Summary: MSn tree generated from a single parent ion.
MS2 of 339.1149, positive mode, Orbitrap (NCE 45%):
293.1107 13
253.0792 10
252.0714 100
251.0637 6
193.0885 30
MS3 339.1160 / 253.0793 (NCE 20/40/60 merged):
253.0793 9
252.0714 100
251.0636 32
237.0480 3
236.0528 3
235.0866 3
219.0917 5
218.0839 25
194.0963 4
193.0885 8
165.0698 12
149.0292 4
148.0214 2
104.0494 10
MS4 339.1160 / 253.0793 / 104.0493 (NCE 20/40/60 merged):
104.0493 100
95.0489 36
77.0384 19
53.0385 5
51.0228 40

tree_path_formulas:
C19H19N2O2S+, minus C4H6O2 gives C15H13N2S+
Question: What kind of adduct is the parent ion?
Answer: [M+H]+
Question: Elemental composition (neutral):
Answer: C19H18N2O2S
Question: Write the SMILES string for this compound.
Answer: CCC(Sc1nc(-c2ccccc2)c(-c2ccccc2)[nH]1)C(=O)O
